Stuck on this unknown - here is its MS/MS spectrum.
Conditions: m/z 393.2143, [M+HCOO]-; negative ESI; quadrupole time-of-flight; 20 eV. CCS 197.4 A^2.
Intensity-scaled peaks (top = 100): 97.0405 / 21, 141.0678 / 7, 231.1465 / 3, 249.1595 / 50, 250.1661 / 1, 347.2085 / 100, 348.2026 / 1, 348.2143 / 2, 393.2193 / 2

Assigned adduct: [M+HCOO]-. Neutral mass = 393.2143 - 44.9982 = 348.2161 Da.
Formula: C18H28N4O3, -0.1 ppm, RDBE 7 (one of 20 candidates at 10 ppm).
Diagnostic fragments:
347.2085 C18H27N4O3-, loss of formic acid from the adduct (CH2O2)
249.1595 C14H21N2O2-, loss of C5H8N2O3
141.0678 C6H9N2O2-, loss of C13H20N2O3
97.0405 C4H5N2O-, loss of C15H24N2O4
Substructures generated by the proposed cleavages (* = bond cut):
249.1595 *C1CN(CC(=O)NCCC2=CCCCC2)CC1O
97.0405 *Oc1cnn(C)c1
Taken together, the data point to c1(OC2CN(CC(=O)NCCC3=CCCCC3)CC2O)cnn(C)c1 (C18H28N4O3).
